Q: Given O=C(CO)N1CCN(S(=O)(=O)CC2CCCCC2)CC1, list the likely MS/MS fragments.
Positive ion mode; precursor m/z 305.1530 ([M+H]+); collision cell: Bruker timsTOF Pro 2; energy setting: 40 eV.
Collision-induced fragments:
70.067:4%|84.044:4%|85.077:19%|87.093:100%|97.078:4%|97.102:23%|102.056:33%|128.073:14%|145.098:37%|247.147:13%|
247.158:5%|259.144:4%
Collision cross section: 171.9
